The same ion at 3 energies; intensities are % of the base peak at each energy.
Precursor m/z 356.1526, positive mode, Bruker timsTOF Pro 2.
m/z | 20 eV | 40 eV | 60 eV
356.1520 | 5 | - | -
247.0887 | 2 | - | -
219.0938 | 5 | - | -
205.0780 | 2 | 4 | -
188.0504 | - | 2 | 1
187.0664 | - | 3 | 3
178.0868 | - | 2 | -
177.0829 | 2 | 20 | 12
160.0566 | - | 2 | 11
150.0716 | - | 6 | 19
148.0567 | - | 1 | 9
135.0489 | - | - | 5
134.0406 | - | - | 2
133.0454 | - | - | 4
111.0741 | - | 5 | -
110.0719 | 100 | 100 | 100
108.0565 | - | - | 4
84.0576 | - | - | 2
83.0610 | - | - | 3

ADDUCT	[M+H]+
FRAGMENTS	177.0829 C10H10FN2+, 160.0566 C10H7FN+, 150.0716 C9H9FN+
FORMULA	C18H18FN5O2
NAME	N-[3-(6-fluoro-1H-indol-3-yl)-1-oxo-1-{1H,2H,3H-pyrazolo[1,5-a]imidazol-1-yl}propan-2-yl]acetamide
SMILES	CC(=O)NC(Cc1c[nH]c2cc(F)ccc12)C(=O)N1CCn2nccc21
